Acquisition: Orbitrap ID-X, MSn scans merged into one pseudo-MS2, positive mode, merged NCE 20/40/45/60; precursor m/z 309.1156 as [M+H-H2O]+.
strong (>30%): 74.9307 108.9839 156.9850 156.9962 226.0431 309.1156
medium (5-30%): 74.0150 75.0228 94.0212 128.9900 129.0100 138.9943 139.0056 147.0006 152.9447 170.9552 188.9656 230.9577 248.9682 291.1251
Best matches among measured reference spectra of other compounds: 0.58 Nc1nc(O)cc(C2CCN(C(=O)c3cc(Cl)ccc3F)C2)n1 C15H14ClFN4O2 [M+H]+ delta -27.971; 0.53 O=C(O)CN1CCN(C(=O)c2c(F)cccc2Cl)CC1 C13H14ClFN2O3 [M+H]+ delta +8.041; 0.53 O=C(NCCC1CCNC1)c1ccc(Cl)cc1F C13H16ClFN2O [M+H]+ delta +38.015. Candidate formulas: C16H20ClFN2O2 (-2.6 ppm), C13H20F2O7 (+3.6 ppm), C17H23FOS2 (+4.5 ppm); 29 CHNOPSFCl formulas within 5 ppm. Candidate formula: C16H20ClFN2O2. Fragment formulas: 226.0431 C11H10ClFNO+, 156.9850 C7H3ClFO+, 138.9943 C7H4ClO+, 108.9839 C6H2Cl+, 74.0150 C6H2+. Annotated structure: c1(F)cccc(Cl)c1C(=O)N1CCN(CC(O)C2CC2)CC1.
